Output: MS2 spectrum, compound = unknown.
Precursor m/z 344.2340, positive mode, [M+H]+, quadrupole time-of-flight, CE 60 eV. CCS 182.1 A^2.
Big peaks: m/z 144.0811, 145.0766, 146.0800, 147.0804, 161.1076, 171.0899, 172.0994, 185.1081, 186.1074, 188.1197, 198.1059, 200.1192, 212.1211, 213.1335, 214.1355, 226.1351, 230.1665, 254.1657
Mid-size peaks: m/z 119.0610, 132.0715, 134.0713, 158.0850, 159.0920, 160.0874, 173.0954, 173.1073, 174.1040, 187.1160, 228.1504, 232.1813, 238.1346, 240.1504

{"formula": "C20H29N3O2", "smiles": "O=C(CC1CCCO1)Nc1c(N2CCCC2)cccc1N1CCCC1", "name": "N-[2,6-bis(pyrrolidin-1-yl)phenyl]-2-(oxolan-2-yl)acetamide"}
